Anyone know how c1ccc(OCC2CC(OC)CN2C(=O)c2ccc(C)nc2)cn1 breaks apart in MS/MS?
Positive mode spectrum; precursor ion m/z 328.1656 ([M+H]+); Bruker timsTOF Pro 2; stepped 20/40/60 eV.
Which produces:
Tall (30-100%): 233.1306 | Medium (5-30%): 120.0450 92.0499 | Short (0-5%): 161.0741
Collision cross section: 253.7
